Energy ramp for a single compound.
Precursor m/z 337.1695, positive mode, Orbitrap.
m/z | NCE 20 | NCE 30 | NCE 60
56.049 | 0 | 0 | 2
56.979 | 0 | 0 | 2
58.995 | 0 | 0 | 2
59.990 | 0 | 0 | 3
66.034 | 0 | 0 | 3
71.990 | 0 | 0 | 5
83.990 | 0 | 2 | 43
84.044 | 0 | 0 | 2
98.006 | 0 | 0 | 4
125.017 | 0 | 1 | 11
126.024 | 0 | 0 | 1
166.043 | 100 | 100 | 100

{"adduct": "[M+H]+", "formula": "C16H24N4O2S", "smiles": "C1(NCc2c(C)nc3sc(C)nn23)CCOC2(CCOCC2)C1"}
